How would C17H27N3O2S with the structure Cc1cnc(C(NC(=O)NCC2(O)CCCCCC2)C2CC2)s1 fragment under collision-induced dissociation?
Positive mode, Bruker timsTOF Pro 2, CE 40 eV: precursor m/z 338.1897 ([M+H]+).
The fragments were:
152.053:100[C8H10NS+] 150.038:29[C8H8NS+] 137.030:14[C7H7NS+] 154.050:6 112.022:3[C5H6NS+] 126.128:3[C8H16N+]
CCS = 184.1
